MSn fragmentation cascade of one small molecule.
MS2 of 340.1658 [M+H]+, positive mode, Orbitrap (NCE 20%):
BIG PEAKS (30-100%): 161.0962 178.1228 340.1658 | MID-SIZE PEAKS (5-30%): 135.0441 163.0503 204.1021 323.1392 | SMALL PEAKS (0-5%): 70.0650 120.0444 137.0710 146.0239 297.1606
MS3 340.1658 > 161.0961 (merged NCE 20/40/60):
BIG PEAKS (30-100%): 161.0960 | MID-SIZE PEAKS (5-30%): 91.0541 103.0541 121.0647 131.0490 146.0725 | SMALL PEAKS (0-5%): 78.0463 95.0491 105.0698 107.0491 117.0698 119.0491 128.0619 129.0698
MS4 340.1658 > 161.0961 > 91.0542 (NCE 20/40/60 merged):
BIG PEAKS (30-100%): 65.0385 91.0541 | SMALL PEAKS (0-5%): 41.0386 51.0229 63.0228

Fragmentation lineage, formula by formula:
C19H22N3O3+ -(C8H9N3O2)-> C11H13O+ -(C4H6O)-> C7H7+
1. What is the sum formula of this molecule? C19H21N3O3
2. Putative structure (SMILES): COc1ccc(C2CCN(C(=O)Nc3ccc(C(N)=O)cc3)C2)cc1
